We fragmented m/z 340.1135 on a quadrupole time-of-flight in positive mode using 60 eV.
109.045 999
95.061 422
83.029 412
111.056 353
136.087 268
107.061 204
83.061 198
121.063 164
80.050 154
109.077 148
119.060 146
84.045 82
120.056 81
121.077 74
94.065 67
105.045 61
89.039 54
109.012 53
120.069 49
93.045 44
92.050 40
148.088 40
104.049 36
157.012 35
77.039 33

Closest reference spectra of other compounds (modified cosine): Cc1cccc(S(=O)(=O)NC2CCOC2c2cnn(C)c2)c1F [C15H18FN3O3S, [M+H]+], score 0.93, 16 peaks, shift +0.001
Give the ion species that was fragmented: [M+H]+
Molecular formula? C15H18FN3O3S
Interpreted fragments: 136.087 C7H10N3+; 109.045 C7H6F+; 107.061 C6H7N2+; 95.061 C5H7N2+; 83.061 C4H7N2+
Interpret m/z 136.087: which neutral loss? C8H9FO3S
What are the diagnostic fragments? 109.045 = fluorobenzyl
Deduced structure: S(=O)(=O)(NC1CCOC1c1cnn(C)c1)c1cc(C)ccc1F
